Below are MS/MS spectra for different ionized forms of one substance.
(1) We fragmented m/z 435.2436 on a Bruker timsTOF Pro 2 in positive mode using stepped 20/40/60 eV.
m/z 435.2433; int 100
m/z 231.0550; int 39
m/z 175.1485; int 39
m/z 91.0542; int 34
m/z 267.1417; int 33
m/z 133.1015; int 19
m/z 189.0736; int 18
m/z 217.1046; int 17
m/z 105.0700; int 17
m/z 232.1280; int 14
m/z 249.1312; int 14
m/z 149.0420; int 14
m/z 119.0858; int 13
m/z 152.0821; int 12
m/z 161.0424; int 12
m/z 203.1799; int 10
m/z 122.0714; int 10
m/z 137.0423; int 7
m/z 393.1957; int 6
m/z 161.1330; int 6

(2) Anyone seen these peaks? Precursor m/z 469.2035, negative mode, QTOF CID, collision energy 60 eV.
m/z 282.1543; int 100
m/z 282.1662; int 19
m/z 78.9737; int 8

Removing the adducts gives 434.2363 from 435.2436 as [M+H]+, 434.2341 from 469.2035 as [M+Cl]-.
Which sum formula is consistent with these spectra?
C22H34N4O3S
Fragment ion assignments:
from the [M+H]+ precursor, 267.1417 C15H23O2S+; 249.1312 C15H21OS+; 203.1799 C15H23+; 152.0821 C7H10N3O+; 91.0542 C7H7+
Identify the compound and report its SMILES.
CC(C)c1cc(C(C)C)c(S(=O)(=O)NCc2nnc(C3CCOC3)[nH]2)c(C(C)C)c1
